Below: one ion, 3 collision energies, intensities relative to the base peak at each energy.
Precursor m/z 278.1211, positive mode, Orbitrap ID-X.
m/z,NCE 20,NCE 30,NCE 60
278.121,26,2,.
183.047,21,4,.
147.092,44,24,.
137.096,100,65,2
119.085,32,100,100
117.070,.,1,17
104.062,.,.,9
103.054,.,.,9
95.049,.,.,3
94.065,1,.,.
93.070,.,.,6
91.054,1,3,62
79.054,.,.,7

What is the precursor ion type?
[M+H]+
Formula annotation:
C15H19NO2S
Best-matching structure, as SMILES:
O=S(=O)(c1c(C)cc(C)cc1C)n1cc(C)cc1C
